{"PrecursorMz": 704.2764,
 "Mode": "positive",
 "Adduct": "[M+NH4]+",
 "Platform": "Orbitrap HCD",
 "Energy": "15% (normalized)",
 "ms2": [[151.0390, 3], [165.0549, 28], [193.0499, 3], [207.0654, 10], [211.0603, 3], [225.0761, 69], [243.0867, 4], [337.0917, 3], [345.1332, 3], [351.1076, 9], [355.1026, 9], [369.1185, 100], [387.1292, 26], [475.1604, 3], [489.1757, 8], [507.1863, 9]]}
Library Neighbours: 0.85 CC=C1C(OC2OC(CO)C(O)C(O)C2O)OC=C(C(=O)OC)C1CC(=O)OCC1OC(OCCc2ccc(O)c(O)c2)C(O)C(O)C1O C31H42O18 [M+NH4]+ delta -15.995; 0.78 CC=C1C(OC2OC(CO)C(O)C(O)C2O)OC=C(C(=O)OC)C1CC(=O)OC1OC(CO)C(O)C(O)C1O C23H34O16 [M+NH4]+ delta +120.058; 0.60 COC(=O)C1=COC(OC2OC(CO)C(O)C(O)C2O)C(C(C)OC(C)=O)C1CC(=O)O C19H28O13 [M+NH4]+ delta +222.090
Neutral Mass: 686.2422
Formula: C31H42O17
Fragments: 369.1185 C17H21O9+; 225.0761 C11H13O5+; 165.0549 C9H9O3+
Name: Nuezhenide
Smiles: CC=C1C(OC2OC(CO)C(O)C(O)C2O)OC=C(C(=O)OC)C1CC(=O)OCC1OC(OCCc2ccc(O)cc2)C(O)C(O)C1O
Main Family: Oleaceae
